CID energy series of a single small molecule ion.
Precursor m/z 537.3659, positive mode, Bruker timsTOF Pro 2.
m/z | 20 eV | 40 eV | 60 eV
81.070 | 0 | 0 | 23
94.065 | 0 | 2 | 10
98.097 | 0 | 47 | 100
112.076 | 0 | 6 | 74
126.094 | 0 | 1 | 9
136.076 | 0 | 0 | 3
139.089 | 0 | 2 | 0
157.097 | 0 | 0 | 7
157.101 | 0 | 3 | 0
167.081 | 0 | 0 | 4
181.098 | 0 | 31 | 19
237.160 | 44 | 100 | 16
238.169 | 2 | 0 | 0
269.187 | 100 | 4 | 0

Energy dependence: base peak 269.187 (C14H25N2O3+) at low CE -> 98.097 (C6H12N+) at high CE.
ADDUCT	[2M+H]+
FORMULA	C14H24N2O3
SMILES	COC(C1CC1)C(C)NC(=O)C1CCCCC(=O)N1
